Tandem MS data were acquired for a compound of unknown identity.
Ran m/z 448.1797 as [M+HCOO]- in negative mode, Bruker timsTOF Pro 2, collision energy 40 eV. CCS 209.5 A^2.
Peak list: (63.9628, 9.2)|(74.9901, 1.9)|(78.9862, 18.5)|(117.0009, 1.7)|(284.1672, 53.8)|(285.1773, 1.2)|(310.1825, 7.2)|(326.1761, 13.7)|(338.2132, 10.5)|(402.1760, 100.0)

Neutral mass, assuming [M+HCOO]-: 448.1797 - 44.9982 = 403.1815 Da.
Taking C22H29NO4S from the 93 candidates at 10 ppm (-0.6 ppm error, RDBE 9).
Assigned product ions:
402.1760 C22H28NO4S-, loss of formic acid from the adduct (CH2O2)
338.2132 C22H28NO2-, loss of CH2O4S
310.1825 C20H24NO2-, loss of C3H6O4S
284.1672 C18H22NO2-, loss of C5H8O4S
78.9862 CH3O2S-, loss of C22H27NO4
63.9628 O2S-, loss of C23H30NO4
Explained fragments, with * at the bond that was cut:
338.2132 *CCC(C*)NC(=O)C12CC3CC(C1)CC(c1ccc(OC)cc1)(C3)C2
284.1672 *NC(=O)C12CC3CC(C1)CC(c1ccc(OC)cc1)(C3)C2
Solution: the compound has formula C22H29NO4S and SMILES COc1ccc(C23CC4CC(CC(C(=O)NC5CCS(=O)(=O)C5)(C4)C2)C3)cc1.
